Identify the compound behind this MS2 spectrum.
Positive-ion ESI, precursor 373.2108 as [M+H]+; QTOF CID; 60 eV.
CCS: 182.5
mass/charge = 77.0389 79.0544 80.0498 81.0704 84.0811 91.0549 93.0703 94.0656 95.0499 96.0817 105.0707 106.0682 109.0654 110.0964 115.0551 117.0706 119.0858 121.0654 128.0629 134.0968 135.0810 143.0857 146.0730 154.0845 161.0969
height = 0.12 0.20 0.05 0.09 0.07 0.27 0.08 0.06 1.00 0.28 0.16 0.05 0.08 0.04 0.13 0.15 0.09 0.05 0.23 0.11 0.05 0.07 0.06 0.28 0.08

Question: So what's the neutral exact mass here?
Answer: 372.2025
Question: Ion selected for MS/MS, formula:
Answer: C19H28F3N2O2+
Question: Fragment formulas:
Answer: 154.0845 C6H11F3N+; 96.0817 C6H10N+; 79.0544 C6H7+
Question: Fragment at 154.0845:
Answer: C6H11F3N+
Question: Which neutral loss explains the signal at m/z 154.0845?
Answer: C13H17NO2
Question: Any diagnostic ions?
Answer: 84.0811 = tetrahydropyridinium (piperidine type)
Question: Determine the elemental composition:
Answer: C19H27F3N2O2
Question: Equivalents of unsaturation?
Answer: 6
Question: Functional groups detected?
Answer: amide; tertiary amine; piperidine; furan; trifluoromethyl
Question: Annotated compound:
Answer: 2-[2-(5-methylfuran-2-yl)azepan-1-yl]-1-[3-(trifluoromethyl)piperidin-1-yl]ethan-1-one
Question: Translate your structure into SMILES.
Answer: Cc1ccc(C2CCCCCN2CC(=O)N2CCCC(C(F)(F)F)C2)o1
